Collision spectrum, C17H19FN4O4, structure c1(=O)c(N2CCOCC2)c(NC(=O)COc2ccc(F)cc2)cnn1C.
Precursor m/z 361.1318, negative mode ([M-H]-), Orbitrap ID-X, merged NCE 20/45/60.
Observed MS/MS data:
S (>30%): [111.024 / 361.132]
M (5-30%): [209.103 / 210.088 / 303.126]
W (<5%): [139.038 / 149.046 / 163.038 / 163.061]
